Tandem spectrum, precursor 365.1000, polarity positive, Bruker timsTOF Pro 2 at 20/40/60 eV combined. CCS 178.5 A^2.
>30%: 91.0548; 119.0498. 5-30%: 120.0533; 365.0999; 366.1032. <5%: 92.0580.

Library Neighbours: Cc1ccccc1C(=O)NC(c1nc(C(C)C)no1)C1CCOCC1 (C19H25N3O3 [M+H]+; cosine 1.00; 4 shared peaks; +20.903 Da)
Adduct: [M+H]+
Formula: C17H20N2O3S2
Fragments: 119.0498 C8H7O+; 91.0548 C7H7+
Groups: amide, sulfonamide, benzene ring, thiophene
Smiles: Cc1cccc(C(=O)N2CCCN(S(=O)(=O)c3cccs3)CC2)c1
